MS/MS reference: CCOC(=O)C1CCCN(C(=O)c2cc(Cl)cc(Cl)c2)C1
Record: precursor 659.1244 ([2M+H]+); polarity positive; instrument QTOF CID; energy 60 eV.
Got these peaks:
| mz | Abundance | annotation |
| :-: | :-: | :-: |
| 172.956 | 1.000 | C7H3Cl2O+ |
| 256.029 | 0.615 | C12H12Cl2NO+ |
| 284.023 | 0.223 | C13H12Cl2NO2+ |
Ion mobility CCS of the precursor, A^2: 239.3
